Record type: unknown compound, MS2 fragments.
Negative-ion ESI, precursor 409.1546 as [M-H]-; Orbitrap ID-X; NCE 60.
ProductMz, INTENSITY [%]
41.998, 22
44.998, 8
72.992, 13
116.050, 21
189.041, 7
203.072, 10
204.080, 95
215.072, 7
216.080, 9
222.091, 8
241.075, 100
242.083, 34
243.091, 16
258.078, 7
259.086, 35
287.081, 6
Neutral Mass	410.1630
Fragments	259.086 C17H11N2O-; 243.091 C17H11N2-; 241.075 C17H9N2-; 216.080 C16H10N-; 204.080 C15H10N-; 116.050 C8H6N-; 44.998 CHO2-; 41.998 CNO-
Formula	C26H22N2O3
Rdbe	17
Class	Carboxylic acids and derivatives / Amino acids, peptides, and analogues
Groups	ester, amide, methoxy, benzene ring, pyridine
Smiles	COC(=O)C(Cc1ccccc1)NC(=O)c1cc(-c2ccccc2)nc2ccccc12
